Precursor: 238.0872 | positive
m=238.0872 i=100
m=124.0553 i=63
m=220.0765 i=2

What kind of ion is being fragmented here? [M+H]+. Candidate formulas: C9H17Cl2N3 (-0.1 ppm), C12H12FNO3 (-0.8 ppm), C6H13FN5O2P (+3.5 ppm), C15H11NO2 (+4.0 ppm), C7H12F5NO2 (+4.7 ppm); 8 CHNOPSFCl formulas within 5 ppm. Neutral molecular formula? C12H12FNO3. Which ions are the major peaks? 124.0553 C7H7FN+. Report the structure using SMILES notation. C(=O)(O)C1CCC(=O)N(c2cccc(F)c2)C1. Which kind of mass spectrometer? Orbitrap ID-X. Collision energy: 20% (normalized).
